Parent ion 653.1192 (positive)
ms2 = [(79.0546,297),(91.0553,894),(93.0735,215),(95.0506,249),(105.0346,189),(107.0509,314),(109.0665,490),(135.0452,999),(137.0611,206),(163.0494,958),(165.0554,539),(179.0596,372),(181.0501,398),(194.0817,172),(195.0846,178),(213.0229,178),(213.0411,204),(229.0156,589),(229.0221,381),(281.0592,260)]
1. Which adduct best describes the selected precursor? [2M+H]+
2. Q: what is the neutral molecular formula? C13H14N2O6S
3. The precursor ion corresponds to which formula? C26H29N4O12S2+
4. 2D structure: COc1ccc(CC(=O)O)cc1S(=O)(=O)Nc1cnoc1C
5. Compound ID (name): 2-{4-methoxy-3-[(5-methyl-1,2-oxazol-4-yl)sulfamoyl]phenyl}acetic acid
6. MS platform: Bruker timsTOF Pro 2
7. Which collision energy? 60 eV
8. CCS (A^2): 229.7
